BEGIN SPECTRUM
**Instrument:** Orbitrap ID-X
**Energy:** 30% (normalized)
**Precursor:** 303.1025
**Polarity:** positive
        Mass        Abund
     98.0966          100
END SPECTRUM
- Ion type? [M+H]+
- Which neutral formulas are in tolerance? C14H20Cl2N2O (-0.1 ppm), C9H17ClF2N4O3 (-1.7 ppm), C11H16FN4O3P (+2.7 ppm); 28 CHNOPSFCl formulas within 5 ppm
- What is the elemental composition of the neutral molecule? C14H20Cl2N2O
- Functional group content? methoxy; secondary amine; benzene ring; piperidine; aryl chloride
- Inferred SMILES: c1(Cl)cc(Cl)cc(CNCC2CCNCC2)c1OC
